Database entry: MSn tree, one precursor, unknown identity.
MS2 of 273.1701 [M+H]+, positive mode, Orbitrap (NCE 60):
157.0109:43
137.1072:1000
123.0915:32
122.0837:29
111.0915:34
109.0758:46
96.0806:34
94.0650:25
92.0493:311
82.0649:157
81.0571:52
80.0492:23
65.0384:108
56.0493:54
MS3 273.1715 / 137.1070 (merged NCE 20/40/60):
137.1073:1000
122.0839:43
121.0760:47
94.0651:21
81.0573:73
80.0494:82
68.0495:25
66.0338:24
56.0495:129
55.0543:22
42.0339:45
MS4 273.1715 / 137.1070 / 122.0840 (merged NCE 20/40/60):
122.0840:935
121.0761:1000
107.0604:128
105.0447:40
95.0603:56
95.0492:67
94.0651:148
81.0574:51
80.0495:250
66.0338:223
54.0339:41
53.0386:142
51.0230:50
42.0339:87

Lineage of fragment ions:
C15H21N4O+, minus C7H8N2O gives C8H13N2+, minus CH3 gives C7H10N2+
1. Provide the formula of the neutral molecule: C15H20N4O
2. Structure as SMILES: Cc1nn(C)c(C)c1C(C)C(=O)NCc1cccnc1
